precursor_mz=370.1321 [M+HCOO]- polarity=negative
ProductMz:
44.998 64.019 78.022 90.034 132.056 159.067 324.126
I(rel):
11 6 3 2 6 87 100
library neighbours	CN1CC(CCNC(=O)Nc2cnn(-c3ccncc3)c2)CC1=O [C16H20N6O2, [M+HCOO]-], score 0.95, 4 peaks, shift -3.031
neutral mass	325.1339
formula	C17H16FN5O
precursor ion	C18H17FN5O3-
fragments	324.126 C17H15FN5O-
neutral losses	CH2O2 (formic acid from the adduct) to 324.126
smiles	O=C(NCCc1ccc(F)cc1)c1ccc2nnc(C3CC3)n2n1
name	3-cyclopropyl-N-[2-(4-fluorophenyl)ethyl]-[1,2,4]triazolo[4,3-b]pyridazine-6-carboxamide
instrument	Orbitrap ID-X
collision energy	NCE 15/20/60 merged
